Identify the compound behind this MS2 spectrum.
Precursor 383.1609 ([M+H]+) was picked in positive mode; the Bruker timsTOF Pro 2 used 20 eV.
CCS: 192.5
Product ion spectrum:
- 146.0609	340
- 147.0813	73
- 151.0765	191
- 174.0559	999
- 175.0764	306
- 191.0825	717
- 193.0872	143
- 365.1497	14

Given [M+H]+, one obtains M = 383.1609 - 1.0073 = 382.1536 Da.
At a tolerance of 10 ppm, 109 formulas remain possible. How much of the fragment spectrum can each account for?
C14H22N8O3S +0.2 ppm, 100%
C18H23FN2O6 -1.0 ppm, 100%
C21H22N2O5 +2.0 ppm, 100%
C19H24F2N2O2S +2.5 ppm, 100%
Candidate C21H22N2O5 preferred (+2.0 ppm, RDBE 12); candidates such as C14H22N8O3S achieve the same coverage only with more heteroatom kinds.
Observed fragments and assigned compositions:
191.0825 C10H11N2O2+, loss of C11H12O3
175.0764 C11H11O2+, loss of C10H12N2O3
174.0559 C10H8NO2+, loss of C11H15NO3
151.0765 C9H11O2+, loss of C12H12N2O3
146.0609 C9H8NO+, loss of C12H15NO4
Putative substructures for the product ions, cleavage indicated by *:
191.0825 *NC(=O)CN1Cc2ccccc2C1=O
175.0764 *C(=O)CC(*)(C)c1cccc(OC)c1
174.0559 *C(=O)CN1Cc2ccccc2C1=O
146.0609 *CN1Cc2ccccc2C1=O
Compound: COc1cccc(C(C)(CC(=O)O)NC(=O)CN2Cc3ccccc3C2=O)c1; Formula: C21H22N2O5
